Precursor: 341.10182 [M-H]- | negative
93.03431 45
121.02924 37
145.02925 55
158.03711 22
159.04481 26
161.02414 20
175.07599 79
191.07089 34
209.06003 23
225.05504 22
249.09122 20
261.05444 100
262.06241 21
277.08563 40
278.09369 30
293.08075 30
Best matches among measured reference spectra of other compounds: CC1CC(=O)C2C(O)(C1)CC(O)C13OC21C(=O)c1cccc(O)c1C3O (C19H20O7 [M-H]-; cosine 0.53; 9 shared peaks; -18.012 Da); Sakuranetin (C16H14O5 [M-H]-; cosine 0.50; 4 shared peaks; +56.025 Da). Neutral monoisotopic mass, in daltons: 342.1103. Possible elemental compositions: C14H19ClN4O4 (-1.1 ppm), C14H25Cl2FN2S (-2.5 ppm), C19H18O6 (-3.6 ppm); 43 CHNOPSFCl formulas within 5 ppm. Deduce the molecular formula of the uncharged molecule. C19H18O6. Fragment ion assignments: 293.08075 C18H13O4-, 277.08563 C18H13O3-, 261.05444 C17H9O3-, 191.07089 C11H11O3-, 175.07599 C11H11O2-, 145.02925 C9H5O2-, 121.02924 C7H5O2-, 93.03431 C6H5O-. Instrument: Orbitrap ID-X. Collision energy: NCE 60.
